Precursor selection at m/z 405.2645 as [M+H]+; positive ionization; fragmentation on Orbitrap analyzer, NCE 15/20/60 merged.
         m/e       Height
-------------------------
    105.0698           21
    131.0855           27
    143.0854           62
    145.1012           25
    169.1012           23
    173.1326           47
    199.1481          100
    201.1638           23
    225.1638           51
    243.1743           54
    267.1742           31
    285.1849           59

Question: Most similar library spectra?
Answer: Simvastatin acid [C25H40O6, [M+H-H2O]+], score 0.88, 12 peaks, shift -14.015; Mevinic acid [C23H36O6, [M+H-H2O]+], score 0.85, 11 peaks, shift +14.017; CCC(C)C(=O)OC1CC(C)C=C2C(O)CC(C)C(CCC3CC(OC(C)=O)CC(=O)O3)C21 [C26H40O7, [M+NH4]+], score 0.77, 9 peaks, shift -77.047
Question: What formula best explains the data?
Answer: C24H36O5
Question: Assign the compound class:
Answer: Lactones / Delta valerolactones
Question: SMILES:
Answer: CCC(C)C(=O)OC1CC(C)C=C2C=CC(C)C(CCC3CC(O)CC(=O)O3)C21
Question: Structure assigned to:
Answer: lovastatin
Question: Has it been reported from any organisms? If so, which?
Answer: Aspergillus terreus, Monascus ruber, Monascus purpureus, Monascus pilosus and 1 more
